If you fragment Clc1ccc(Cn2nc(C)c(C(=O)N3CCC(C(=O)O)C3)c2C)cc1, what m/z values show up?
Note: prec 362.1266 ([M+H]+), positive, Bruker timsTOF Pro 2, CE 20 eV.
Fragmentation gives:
MAJOR (30-100%): 362.1272 [C18H21ClN3O3+] / 247.0635 [C13H12ClN2O+] / 125.0155 [C7H6Cl+]
MODERATE (5-30%): 221.0845 [C12H14ClN2+] / 142.0503 [C6H8NO3+]
MINOR (0-5%): 123.0560 [C6H7N2O+]
Collision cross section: 188.7
